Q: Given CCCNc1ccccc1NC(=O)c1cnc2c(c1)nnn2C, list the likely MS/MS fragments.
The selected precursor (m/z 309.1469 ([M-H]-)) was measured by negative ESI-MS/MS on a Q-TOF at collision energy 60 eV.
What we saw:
over 30%:
90.023 91.030 117.046 [C7H5N2-]
5 to 30%:
132.033 [C5H2N5-] 133.041 [C7H5N2O-] 145.077 [C9H9N2-]
up to 5%:
131.060 [C8H7N2-] 208.053
CCS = 178.9
